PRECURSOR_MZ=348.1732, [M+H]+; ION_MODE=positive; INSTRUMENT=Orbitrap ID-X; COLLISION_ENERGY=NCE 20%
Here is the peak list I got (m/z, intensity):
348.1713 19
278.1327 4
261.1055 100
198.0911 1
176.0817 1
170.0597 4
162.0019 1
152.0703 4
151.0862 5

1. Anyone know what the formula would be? C18H25N3O2S
2. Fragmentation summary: 278.1327 C14H20N3OS+; 261.1055 C14H17N2OS+; 170.0597 C11H8NO+
3. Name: N-[4-(1-azepanylcarbonyl)phenyl]-N'-isobutyrylthiourea
4. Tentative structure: CC(C)C(=O)NC(=S)Nc1ccc(C(=O)N2CCCCCC2)cc1
